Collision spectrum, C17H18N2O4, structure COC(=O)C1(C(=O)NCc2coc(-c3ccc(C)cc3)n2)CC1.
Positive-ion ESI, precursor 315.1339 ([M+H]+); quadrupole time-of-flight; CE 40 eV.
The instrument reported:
over 30%: [117.0703]
5 to 30%: [172.0766 144.0814 127.0396 119.0495 115.0546 95.0131 91.0545]
